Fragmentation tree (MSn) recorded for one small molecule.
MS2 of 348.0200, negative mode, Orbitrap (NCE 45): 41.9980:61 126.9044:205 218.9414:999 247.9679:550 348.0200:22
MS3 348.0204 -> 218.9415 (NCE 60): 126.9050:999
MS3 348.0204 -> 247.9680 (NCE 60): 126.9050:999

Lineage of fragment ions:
C11H15IN3O2- -(C6H11NO2)-> C5H4IN2-
C11H15IN3O2- -(C5H8O2)-> C6H7IN3-
1. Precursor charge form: [M-H]-
2. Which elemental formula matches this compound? C11H16IN3O2
3. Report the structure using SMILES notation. CC(C)(C)OC(=O)N1CCc2nc(I)[nH]c2C1
